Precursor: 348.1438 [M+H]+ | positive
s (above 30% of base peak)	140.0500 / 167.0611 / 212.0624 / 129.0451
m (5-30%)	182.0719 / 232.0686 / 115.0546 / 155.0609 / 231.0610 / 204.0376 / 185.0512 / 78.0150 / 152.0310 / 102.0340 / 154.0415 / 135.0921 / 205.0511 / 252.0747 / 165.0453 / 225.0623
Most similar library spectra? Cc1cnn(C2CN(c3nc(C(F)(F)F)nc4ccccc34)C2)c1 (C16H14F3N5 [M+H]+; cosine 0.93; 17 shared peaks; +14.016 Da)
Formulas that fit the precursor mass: C17H16F3N5 (+2.1 ppm), C13H24F3NO4S (-3.7 ppm), C14H20F3N5S (-7.6 ppm), C19H19F2NO3 (+9.3 ppm); 65 CHNOPSFCl formulas within 10 ppm
Predicted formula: C17H16F3N5
Q: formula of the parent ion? C17H17F3N5+
Annotated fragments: 212.0624 C12H7FN3+; 167.0611 C11H7N2+; 129.0451 C8H5N2+
To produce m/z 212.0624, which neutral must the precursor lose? C5H10F2N2
Detected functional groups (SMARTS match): benzene ring; pyrazole; pyrimidine; trifluoromethyl
Structure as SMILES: Cc1cc(C)n(C2CN(c3nc(C(F)(F)F)nc4ccccc34)C2)n1
Which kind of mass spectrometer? Bruker timsTOF Pro 2
Which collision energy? 60 eV
Collision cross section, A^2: 179.1
